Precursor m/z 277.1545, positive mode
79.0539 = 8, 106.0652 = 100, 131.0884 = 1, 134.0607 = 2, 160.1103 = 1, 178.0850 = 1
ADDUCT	[M+H]+
FORMULA	C15H20N2O3
FRAGMENTS	106.0652 C7H8N+; 79.0539 C6H7+
SMILES	CC(OCC1CC1)C(=O)NC(C(N)=O)c1ccccc1
INSTRUMENT	Bruker timsTOF Pro 2
COLLISION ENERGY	40 eV
CCS	163.4
